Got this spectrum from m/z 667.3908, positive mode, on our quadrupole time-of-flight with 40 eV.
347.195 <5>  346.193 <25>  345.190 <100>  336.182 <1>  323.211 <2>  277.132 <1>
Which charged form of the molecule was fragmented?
[2M+Na]+
Give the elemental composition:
C16H26N4O3
Which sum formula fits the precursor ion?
C32H52N8NaO6+
Which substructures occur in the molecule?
amide, tertiary amine, morpholine
Identify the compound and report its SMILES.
C1CN(C)CC(CNC(=O)CCc2nc(C3CCCC3)no2)O1
